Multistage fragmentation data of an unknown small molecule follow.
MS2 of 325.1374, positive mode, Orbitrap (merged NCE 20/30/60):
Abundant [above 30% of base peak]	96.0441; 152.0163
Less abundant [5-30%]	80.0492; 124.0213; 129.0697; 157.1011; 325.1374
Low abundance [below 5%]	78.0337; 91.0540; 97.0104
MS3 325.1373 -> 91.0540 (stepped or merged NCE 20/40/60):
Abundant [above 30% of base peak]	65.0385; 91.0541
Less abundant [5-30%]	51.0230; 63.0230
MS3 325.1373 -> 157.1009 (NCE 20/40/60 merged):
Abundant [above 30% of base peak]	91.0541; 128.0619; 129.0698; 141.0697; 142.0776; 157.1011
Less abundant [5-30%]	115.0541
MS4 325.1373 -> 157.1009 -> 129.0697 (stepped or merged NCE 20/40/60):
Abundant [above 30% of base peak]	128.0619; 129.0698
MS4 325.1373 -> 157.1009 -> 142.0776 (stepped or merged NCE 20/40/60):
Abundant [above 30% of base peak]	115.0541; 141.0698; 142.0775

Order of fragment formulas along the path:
C19H21N2OS+ -(C12H14N2OS)-> C7H7+
C19H21N2OS+ -(C7H8N2OS)-> C12H13+ -(C2H4)-> C10H9+
C19H21N2OS+ -(C7H8N2OS)-> C12H13+ -(CH3)-> C11H10+
1. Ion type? [M+H]+
2. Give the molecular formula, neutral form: C19H20N2OS
3. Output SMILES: CSc1ncccc1C(=O)N1CC2(CC(c3ccccc3)C2)C1
